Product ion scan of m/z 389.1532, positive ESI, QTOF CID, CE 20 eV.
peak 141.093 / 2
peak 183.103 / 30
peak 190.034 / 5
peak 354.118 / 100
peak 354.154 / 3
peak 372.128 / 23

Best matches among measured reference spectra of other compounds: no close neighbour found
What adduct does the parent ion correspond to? [M+NH4]+
Top-ranked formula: C17H22FNO5S
Translate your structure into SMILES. CS(=O)(=O)c1ccc(F)c(NC(=O)CC2(CC(=O)O)CCCCC2)c1
